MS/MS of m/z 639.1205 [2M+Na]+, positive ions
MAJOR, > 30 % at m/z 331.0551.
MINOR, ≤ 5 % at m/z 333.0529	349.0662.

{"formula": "C14H16N2O2S2", "instrument": "Bruker timsTOF Pro 2", "collision_energy": "20 eV", "ccs": "261.3"}
